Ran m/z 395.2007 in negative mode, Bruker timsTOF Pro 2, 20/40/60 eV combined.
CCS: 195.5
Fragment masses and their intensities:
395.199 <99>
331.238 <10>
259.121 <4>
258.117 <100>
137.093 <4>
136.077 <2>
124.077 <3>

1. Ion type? [M-H]-
2. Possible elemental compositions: C20H32N2O4S (-0.8 ppm), C13H29FN8O3S (+3.1 ppm), C16H31F2N4O3P (-5.6 ppm), C23H28N2O4 (+7.7 ppm); 73 CHNOPSFCl formulas within 10 ppm
3. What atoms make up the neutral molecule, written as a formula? C20H32N2O4S
4. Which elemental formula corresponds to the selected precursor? C20H31N2O4S-
5. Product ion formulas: 258.117 C12H20NO3S-
6. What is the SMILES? CC1(C)CN(S(=O)(=O)Cc2cc(C(C)(C)C)on2)CC2(CC3CCC2C3)O1
